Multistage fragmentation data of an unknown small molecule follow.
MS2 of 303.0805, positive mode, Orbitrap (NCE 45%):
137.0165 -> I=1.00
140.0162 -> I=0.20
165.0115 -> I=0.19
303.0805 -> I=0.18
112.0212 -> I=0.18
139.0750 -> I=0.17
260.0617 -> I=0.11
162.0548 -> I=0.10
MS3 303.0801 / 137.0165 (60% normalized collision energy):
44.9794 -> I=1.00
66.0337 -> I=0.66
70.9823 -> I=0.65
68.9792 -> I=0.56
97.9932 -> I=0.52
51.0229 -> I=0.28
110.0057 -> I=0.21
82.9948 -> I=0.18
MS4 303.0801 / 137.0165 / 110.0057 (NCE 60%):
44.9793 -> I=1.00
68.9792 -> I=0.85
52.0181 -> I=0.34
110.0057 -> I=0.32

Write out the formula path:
C15H15N2O3S+, minus C9H10O3 gives C6H5N2S+, minus CHN gives C5H4NS+
Adduct: [M+H]+
Formula: C15H14N2O3S
Smiles: COc1ccc(Nc2nc(-c3ccoc3)cs2)c(OC)c1
